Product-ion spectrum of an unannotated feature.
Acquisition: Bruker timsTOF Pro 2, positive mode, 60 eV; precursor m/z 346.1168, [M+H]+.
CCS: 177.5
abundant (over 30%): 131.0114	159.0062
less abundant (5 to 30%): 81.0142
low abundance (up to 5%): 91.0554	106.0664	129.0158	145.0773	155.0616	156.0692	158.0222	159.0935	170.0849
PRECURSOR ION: C18H15F3N3O+
FORMULA: C18H14F3N3O
RDBE: 12
NAME: 2,4,6-trifluoro-N-[3-methyl-1-(4-methylphenyl)-1H-pyrazol-5-yl]benzamide
SMILES: Cc1ccc(-n2nc(C)cc2NC(=O)c2c(F)cc(F)cc2F)cc1
